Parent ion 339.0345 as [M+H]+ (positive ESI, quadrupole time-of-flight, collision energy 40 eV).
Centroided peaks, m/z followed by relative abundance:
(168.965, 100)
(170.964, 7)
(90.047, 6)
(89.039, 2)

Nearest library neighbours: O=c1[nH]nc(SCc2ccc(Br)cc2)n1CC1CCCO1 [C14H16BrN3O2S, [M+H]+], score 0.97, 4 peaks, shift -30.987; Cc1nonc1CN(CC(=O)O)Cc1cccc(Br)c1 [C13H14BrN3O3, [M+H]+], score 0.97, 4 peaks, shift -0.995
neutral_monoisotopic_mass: 338.0266
What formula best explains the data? C14H15BrN2O3
2D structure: Cc1conc1CN(CC(=O)O)Cc1cccc(Br)c1
